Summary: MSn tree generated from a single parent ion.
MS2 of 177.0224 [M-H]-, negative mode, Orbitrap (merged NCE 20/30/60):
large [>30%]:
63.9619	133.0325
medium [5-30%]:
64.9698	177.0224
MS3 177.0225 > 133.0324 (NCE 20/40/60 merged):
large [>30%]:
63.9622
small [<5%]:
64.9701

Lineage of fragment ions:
C6H9O4S- -(CO2)-> C5H9O2S-
{"formula": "C6H10O4S", "smiles": "O=S1(=O)CCCC(C(=O)O)C1"}
